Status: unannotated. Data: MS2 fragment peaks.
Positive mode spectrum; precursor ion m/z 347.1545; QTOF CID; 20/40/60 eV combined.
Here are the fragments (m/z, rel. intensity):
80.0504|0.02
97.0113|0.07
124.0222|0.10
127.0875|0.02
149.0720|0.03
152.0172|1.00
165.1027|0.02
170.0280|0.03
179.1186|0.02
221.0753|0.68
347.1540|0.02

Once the [M+H]+ adduct is accounted for, M = 347.1545 - 1.0073 = 346.1472 Da.
Mass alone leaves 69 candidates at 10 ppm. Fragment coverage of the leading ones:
C14H23FN4O3S -0.8 ppm, 100%
C15H27N2O3PS -2.2 ppm, 100%
C17H22N4O2S +2.5 ppm, 100%
C16H27ClN2O2S -2.8 ppm, 100%
C13H22N4O7 -4.7 ppm, 100%
Coverage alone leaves C17H22N4O2S and C13H22N4O7 tied. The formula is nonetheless C17H22N4O2S (+2.5 ppm, RDBE 9).
Interpretation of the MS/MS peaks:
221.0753 C11H13N2OS+, loss of C6H10N2O
152.0172 C7H6NOS+, loss of C10H17N3O
149.0720 C8H9N2O+, loss of C9H14N2OS
124.0222 C6H6NS+, loss of C11H17N3O2
Give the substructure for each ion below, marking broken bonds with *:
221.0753 *C1CCCN1C(=O)c1csc(C2CC2)n1
152.0172 *C(=O)c1csc(C2CC2)n1
149.0720 *CC(*)c1c(C)nn(C)c1OC
124.0222 *c1csc(C2CC2)n1
Our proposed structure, COc1c(C2CCCN2C(=O)c2csc(C3CC3)n2)c(C)nn1C, matches the formula C17H22N4O2S.
